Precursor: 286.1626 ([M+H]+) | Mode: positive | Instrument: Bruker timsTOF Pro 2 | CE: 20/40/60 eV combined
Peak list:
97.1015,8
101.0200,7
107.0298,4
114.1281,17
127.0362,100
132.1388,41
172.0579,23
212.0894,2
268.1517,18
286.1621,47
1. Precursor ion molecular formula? C15H22F2NO2+
2. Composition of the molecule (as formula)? C15H21F2NO2
3. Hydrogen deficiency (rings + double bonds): 5
4. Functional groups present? amide, alcohol, benzene ring, aryl fluoride
5. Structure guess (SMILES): Fc1cc(CC(=O)NC(CO)CC(C)(C)C)ccc1F
